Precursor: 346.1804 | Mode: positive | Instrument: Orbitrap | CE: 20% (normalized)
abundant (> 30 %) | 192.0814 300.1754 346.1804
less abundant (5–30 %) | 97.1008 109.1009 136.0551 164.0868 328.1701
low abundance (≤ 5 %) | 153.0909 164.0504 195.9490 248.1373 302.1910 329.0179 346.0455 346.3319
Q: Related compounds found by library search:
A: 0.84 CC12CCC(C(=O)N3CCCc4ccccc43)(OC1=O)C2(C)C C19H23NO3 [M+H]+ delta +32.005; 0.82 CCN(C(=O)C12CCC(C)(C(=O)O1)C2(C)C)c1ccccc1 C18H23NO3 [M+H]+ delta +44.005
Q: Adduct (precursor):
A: [M+H]+
Q: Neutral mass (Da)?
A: 345.1740
Q: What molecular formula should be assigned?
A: C20H24FNO3
Q: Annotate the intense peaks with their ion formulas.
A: 328.1701 C20H23FNO2+, 300.1754 C19H23FNO+, 192.0814 C11H11FNO+, 164.0868 C10H11FN+, 164.0504 C9H7FNO+, 136.0551 C8H7FN+, 109.1009 C8H13+, 97.1008 C7H13+
Q: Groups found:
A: lactone, amide, benzene ring, aryl fluoride
Q: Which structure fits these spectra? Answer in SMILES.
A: CC1CCc2cc(F)ccc2N1C(=O)C12CCC(C)(C(=O)O1)C2(C)C
